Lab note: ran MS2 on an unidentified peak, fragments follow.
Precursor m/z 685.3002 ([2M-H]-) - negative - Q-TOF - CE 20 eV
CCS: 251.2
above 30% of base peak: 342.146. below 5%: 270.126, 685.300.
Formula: C18H21N3O4
Smiles: O=C(O)CCN(C(=O)c1ccc(-n2cccn2)cc1)C1CCOCC1
